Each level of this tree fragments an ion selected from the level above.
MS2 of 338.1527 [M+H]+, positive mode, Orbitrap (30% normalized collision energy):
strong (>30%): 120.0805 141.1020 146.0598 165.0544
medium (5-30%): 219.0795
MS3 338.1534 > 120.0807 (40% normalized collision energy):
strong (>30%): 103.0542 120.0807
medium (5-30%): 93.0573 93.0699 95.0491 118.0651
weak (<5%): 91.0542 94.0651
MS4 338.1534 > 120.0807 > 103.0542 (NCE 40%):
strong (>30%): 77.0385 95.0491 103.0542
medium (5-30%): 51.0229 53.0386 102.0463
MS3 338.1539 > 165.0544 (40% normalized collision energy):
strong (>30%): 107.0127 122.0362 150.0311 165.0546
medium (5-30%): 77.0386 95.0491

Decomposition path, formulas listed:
C16H24N3O3S+ -(C8H14N2O3S)-> C8H10N+ -(H3N)-> C8H7+
Molecular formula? C16H23N3O3S
Candidate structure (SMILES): CS(=O)(=O)NCC1CCCCN1C(=O)N1CCc2ccccc21
